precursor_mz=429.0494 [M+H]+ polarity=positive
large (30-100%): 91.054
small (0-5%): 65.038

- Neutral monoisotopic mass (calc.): 428.0420
- Formula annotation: C21H17ClN2O2S2
- What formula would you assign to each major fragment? 91.054 C7H7+
- Key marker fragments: 91.054 = benzyl/tropylium
- Identify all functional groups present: ketone, thioether, benzene ring, pyrimidine, aryl chloride
- Suggested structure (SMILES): O=C(CSc1nc2c(c(=O)n1Cc1ccccc1)SCC2)c1ccc(Cl)cc1
- MS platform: Orbitrap ID-X
- Energy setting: 60% (normalized)
